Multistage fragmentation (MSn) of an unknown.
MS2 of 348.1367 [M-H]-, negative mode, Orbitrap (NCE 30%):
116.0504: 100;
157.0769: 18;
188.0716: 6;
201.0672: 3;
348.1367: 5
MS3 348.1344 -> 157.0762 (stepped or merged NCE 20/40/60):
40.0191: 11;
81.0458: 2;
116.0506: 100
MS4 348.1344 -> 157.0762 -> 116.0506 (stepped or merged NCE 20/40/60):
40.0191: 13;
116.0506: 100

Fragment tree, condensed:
C20H18N3O3- -(C10H9NO3)-> C10H9N2- -(C2H3N)-> C8H6N-
formula: C20H19N3O3
name: ETHYL 3-(3-METHYL-1-PHENYL-1H-PYRAZOLE-5-AMIDO)BENZOATE
smiles: CCOC(=O)c1cccc(NC(=O)c2cc(C)nn2-c2ccccc2)c1
